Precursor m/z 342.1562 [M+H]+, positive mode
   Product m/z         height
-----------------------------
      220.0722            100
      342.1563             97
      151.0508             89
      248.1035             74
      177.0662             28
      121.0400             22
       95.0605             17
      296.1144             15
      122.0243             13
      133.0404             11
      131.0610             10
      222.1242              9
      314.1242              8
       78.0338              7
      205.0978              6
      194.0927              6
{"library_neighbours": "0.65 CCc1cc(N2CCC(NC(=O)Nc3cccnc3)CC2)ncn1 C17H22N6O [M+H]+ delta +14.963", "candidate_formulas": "C17H19N5O3 (+0.4 ppm), C9H21ClFN9O2 (-0.4 ppm), C14H23ClF3N3O (+2.2 ppm); 43 CHNOPSFCl formulas within 10 ppm", "formula": "C17H19N5O3", "fragments": "248.1035 C12H14N3O3+, 220.0722 C10H10N3O3+, 177.0662 C9H9N2O2+, 151.0508 C7H7N2O2+, 121.0400 C6H5N2O+", "smiles": "CCOC(=O)c1ccc(N2CC(NC(=O)Nc3cccnc3)C2)nc1", "instrument": "Bruker timsTOF Pro 2", "collision_energy": "stepped 20/40/60 eV", "ccs": "182.7"}
